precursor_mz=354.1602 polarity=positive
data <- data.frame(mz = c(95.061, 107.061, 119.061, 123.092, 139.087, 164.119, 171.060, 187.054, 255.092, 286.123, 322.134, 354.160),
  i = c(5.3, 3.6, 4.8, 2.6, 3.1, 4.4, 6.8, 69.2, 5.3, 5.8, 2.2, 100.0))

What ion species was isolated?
[M+H]+
Formula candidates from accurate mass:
C13H17F2N9O (+1.4 ppm), C15H23N5O3S (+2.2 ppm), C12H22ClF2N7O (-3.7 ppm), C16H16FN9 (+4.7 ppm), C15H26ClF2N3S (+7.1 ppm); 53 CHNOPSFCl formulas within 10 ppm
Top-ranked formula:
C15H23N5O3S
Ring/double-bond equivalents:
7
Write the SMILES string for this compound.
c1cnc(C2CC(OC)CN2S(=O)(=O)c2c(C)nn(CC)c2C)[nH]1
What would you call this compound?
1-ethyl-4-{[(4R)-2-(1H-imidazol-2-yl)-4-methoxypyrrolidin-1-yl]sulfonyl}-3,5-dimethyl-1H-pyrazole
Instrument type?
Bruker timsTOF Pro 2
Energy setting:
stepped 20/40/60 eV
CCS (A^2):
177.4
